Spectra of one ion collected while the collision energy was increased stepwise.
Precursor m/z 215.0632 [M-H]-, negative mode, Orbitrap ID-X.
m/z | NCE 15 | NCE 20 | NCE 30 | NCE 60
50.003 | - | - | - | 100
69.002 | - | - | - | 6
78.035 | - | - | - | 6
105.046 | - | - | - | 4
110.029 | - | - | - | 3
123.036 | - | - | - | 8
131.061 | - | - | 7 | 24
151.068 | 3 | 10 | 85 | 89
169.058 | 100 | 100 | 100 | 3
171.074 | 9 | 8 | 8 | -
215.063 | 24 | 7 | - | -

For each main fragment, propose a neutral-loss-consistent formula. 169.058 C8H7F2N2-, 151.068 C8H8FN2-, 131.061 C8H7N2-. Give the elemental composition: C9H10F2N2O2. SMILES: O=C(O)c1c(C(F)F)nc2n1CCCC2.
